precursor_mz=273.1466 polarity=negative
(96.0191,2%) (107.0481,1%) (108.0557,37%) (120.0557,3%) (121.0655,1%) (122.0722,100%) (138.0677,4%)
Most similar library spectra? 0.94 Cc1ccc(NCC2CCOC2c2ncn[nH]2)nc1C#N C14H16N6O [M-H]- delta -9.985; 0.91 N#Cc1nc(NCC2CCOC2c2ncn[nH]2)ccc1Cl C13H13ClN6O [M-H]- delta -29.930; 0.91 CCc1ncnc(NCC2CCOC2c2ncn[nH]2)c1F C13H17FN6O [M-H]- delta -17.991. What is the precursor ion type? [M-H]-. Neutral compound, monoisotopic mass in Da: 274.1542. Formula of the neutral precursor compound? C13H18N6O. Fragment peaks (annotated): 138.0677 C6H8N3O-, 122.0722 C6H8N3-, 120.0557 C6H6N3-, 108.0557 C5H6N3-. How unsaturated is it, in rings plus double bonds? 8. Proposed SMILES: Cc1cnc(C)c(NCC2CCOC2c2ncn[nH]2)n1. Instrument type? Bruker timsTOF Pro 2. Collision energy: 40 eV. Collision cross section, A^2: 185.1.
